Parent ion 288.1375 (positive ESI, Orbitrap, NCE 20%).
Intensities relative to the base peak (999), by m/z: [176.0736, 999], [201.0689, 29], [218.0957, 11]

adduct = [M+H]+
formula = C12H21N3O3S
smiles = CCCc1nc(CN(CC)C2CCS(=O)(=O)C2)no1
